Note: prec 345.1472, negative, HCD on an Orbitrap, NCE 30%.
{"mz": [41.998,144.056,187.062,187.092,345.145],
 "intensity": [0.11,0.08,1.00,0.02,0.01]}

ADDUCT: [M-H]-
NEUTRAL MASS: 346.1542
PRECURSOR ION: C19H17N6O-
FRAGMENTS: 41.998 CNO-
DIAGNOSTIC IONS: 41.998 = cyanate
FORMULA: C19H18N6O
RDBE: 14
GROUPS: amide, benzene ring, pyridine, imidazole, pyrazole
SMILES: c1cccc(-c2cc(C(=O)NCCc3nc4ccccc4n3C)[nH]n2)n1
